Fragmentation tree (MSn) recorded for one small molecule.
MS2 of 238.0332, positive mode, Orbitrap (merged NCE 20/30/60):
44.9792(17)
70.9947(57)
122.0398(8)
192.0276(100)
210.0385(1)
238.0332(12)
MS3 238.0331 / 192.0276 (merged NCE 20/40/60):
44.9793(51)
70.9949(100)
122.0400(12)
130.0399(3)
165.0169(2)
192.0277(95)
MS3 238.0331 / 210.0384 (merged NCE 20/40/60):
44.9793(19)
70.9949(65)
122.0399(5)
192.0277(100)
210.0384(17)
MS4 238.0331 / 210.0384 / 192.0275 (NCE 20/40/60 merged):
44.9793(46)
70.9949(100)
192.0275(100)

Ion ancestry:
C11H9FNO2S+, minus CH2O2 gives C10H7FNS+
C11H9FNO2S+, minus CO gives C10H9FNOS+, minus H2O gives C10H7FNS+
Which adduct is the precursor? [M+H]+
Which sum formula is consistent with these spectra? C11H8FNO2S
Annotation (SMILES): O=C(O)Cc1csc(-c2ccccc2F)n1
